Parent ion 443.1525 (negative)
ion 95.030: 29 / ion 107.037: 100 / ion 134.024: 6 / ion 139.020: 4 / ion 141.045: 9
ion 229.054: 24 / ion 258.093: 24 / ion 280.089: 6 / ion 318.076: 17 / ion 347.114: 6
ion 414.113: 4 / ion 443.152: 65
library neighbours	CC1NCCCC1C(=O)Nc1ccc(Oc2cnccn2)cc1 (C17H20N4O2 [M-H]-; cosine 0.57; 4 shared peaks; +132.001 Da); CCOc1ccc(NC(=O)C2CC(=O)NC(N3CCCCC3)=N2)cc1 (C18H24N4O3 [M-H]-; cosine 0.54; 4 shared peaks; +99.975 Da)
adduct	[M-H]-
neutral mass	444.1598
formula	C25H21FN4O3
name	N-(4-ethoxyphenyl)-5-[(2-fluorobenzoyl)amino]-1-phenyl-1H-pyrazole-4-carboxamide
smiles	CCOc1ccc(NC(=O)c2cnn(-c3ccccc3)c2NC(=O)c2ccccc2F)cc1
instrument	Orbitrap ID-X
collision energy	stepped or merged NCE 20/45/60
